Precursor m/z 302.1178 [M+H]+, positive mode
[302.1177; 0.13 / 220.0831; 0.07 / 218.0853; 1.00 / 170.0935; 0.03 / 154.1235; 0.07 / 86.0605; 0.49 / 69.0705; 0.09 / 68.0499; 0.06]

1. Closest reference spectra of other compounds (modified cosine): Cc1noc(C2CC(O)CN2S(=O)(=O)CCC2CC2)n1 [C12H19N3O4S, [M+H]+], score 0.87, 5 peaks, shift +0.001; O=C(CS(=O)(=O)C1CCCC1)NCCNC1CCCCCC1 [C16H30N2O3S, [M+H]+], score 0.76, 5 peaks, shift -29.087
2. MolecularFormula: C12H19N3O4S
3. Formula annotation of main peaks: 218.0853 C9H16NO3S+; 86.0605 C4H8NO+; 69.0705 C5H9+
4. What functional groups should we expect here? alcohol; sulfonamide; pyrrolidine
5. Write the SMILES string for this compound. Cc1noc(C2CC(O)CN2S(=O)(=O)CC2CCC2)n1
6. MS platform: Bruker timsTOF Pro 2
7. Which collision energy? 20 eV
8. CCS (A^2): 167.1
